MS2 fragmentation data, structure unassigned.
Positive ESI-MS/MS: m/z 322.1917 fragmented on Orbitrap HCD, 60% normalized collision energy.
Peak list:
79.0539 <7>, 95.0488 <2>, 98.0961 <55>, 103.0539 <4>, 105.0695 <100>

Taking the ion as [M+H]+, the neutral mass is 322.1917 - 1.0073 = 321.1844 Da.
Exam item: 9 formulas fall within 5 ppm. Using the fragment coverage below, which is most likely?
C20H23N3O +1.0 ppm, 100%
C10H21F2N9O +2.2 ppm, 97%
C17H24FN3O2 -2.6 ppm, 100%
C18H28NO2P -4.2 ppm, 100%
C19H28ClNO -4.7 ppm, 100%
Fragment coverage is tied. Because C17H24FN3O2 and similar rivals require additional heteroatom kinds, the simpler C20H23N3O is chosen (+1.0 ppm; RDBE 11).
Candidate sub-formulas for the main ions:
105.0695 C8H9+, loss of C12H15N3O
103.0539 C8H7+, loss of C12H17N3O
98.0961 C6H12N+, loss of C14H12N2O
79.0539 C6H7+, loss of C14H17N3O
Fragment-to-structure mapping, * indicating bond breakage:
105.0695 *C(C)c1ccccc1
103.0539 *C(C)c1ccccc1
98.0961 *CC1CCN(*)CC1
79.0539 *c1ccccc1
The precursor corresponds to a C20H23N3O species with structure CC(c1ccccc1)N1CCC(COc2cc(C#N)ccn2)CC1.
